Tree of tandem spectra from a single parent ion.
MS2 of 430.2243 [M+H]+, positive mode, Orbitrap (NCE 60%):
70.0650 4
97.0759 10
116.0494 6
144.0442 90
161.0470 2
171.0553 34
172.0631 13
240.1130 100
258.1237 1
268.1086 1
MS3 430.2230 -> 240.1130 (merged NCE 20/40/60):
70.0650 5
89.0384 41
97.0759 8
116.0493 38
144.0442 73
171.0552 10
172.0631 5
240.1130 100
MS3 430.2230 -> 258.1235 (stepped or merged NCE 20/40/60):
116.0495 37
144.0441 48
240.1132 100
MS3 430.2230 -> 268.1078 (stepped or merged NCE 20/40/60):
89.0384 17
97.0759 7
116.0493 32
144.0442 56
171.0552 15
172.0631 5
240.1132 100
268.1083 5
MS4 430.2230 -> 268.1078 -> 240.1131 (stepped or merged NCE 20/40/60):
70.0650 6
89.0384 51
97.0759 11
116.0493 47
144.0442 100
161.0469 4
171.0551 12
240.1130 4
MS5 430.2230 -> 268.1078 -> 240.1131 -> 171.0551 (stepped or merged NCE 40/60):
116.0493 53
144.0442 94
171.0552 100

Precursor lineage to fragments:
C25H28N5O2+ -(C11H14N2O)-> C14H14N3O+
C25H28N5O2+ -(C10H14N2)-> C15H14N3O2+ -(CO)-> C14H14N3O+ -(C4H7N)-> C10H7N2O+
FORMULA: C25H27N5O2
SMILES: C1CN(C(=O)Cn2c(-c3nnc(CCC)o3)cc3ccccc32)CCN1c1ccccc1
